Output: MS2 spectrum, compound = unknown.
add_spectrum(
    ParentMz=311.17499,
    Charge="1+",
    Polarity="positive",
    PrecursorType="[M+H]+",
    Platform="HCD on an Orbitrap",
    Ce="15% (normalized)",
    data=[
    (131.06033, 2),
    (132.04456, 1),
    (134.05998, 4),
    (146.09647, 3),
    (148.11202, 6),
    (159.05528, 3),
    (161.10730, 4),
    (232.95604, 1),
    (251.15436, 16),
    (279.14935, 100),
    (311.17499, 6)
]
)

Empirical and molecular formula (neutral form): C19H22N2O2. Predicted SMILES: COC(C(=O)NN=Cc1ccc(C)c(C)c1C)c1ccccc1. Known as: 2-methoxy-2-phenyl-N'-(2,3,4-trimethylbenzylidene)acetohydrazide.
